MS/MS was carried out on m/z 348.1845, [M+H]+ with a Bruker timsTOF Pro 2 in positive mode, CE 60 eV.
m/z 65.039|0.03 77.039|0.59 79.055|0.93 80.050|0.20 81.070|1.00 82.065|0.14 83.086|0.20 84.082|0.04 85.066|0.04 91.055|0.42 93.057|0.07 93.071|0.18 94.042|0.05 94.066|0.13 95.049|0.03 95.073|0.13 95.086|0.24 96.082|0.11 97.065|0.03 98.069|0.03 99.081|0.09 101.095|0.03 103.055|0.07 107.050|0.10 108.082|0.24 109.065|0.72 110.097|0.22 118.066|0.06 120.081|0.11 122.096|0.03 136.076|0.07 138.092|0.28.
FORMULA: C16H29NO5S
FRAGMENTS: 109.065 C7H9O+, 81.070 C6H9+, 79.055 C6H7+
GROUPS: ester, methoxy, sulfonamide, piperidine
SMILES: C1CN(S(=O)(=O)CC(CC(C)C)OC)CCC12CC2C(=O)OC
